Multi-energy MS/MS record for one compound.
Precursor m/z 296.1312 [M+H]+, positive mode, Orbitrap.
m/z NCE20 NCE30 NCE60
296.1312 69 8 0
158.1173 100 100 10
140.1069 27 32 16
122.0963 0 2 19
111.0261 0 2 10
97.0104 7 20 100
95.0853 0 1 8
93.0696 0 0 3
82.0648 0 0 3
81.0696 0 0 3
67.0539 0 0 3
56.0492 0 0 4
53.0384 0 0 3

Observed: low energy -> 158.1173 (C8H16NO2+) base peak; high energy -> 97.0104 (C5H5S+) base peak.
MS2 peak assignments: 158.1173 C8H16NO2+; 140.1069 C8H14NO+; 122.0963 C8H12N+; 97.0104 C5H5S+. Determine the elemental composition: C15H21NO3S. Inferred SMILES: O=C(O)CCC1CCN(C(=O)CCc2cccs2)CC1.
